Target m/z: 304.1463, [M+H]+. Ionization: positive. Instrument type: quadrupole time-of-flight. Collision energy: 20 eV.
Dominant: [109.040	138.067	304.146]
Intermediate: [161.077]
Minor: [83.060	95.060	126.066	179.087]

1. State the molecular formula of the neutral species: C16H18FN3O2
2. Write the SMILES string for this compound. Cn1nccc1C(=O)NCC1CCOC1c1ccc(F)cc1
